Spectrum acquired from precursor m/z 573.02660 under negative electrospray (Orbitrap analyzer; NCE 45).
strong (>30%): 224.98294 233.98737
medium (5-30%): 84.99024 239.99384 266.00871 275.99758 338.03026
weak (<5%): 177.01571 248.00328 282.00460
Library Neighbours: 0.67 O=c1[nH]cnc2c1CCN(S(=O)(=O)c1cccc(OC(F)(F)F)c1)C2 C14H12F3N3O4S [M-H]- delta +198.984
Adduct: [M-H]-
Candidate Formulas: C35H12FN2O2PS (-0.4 ppm), C24H19Cl2F3N2O5S (-0.9 ppm), C15H21Cl2F4N6O5PS (-1.1 ppm), C15H12ClF5N10O5S (+3.0 ppm), C27H11N8O4PS (-4.0 ppm); 472 CHNOPSFCl formulas within 5 ppm
Formula: C24H19Cl2F3N2O5S
Precursor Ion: C24H18Cl2F3N2O5S-
Groups: alcohol; sulfonamide; benzene ring; indole; trifluoromethyl; aryl chloride
Smiles: O=S(=O)(NC1COCC(n2c3ccc(Cl)cc3c3cc(Cl)ccc32)C1O)c1ccc(OC(F)(F)F)cc1
Name: Anticancer agent 7
